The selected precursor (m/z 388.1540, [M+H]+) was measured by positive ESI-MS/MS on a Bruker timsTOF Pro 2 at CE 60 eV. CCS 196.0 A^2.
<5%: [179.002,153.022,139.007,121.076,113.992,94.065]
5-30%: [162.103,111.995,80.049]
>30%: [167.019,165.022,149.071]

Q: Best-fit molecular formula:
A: C19H22ClN5O2
Q: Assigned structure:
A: CC1Cc2c(nn(C)c2C(=O)N(C)Cc2cnc3ccc(Cl)cn23)C(C)O1
